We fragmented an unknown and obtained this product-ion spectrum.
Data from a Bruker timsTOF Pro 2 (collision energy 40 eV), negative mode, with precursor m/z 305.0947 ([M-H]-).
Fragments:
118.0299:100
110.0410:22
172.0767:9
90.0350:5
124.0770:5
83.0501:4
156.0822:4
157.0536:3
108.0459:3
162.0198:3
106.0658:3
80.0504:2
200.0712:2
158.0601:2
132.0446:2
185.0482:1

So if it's [M-H]-, the molecule itself is 305.0947 + 1.0073 = 306.1020 Da.
Of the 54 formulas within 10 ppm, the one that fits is C15H15FN2O4 (+1.3 ppm, RDBE 9).
Which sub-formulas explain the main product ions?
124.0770 C7H10NO-, loss of C8H4FNO3
118.0299 C7H4NO-, loss of C8H10FNO3
110.0410 C6H5FN-, loss of C9H9NO4
108.0459 C6H6NO-, loss of C9H8FNO3
90.0350 C6H4N-, loss of C9H10FNO4
Give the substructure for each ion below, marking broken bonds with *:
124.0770 *C(C)c1c(C)noc1C
110.0410 *Nc1cc(*)ccc1F
The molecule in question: 3-[2-(3,5-dimethyl-1,2-oxazol-4-yl)propanamido]-4-fluorobenzoic acid (C15H15FN2O4), SMILES Cc1noc(C)c1C(C)C(=O)Nc1cc(C(=O)O)ccc1F.
